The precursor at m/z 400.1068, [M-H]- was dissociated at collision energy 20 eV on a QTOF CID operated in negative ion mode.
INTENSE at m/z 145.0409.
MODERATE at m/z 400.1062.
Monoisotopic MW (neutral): 401.1142. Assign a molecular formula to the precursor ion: C20H19ClN3O4-. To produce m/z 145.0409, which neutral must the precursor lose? C12H14ClNO3. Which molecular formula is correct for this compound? C20H20ClN3O4. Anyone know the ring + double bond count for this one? 12. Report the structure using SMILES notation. CCOc1c(Cl)cc(C(=O)NC(C)c2noc(-c3ccccc3)n2)cc1OC.
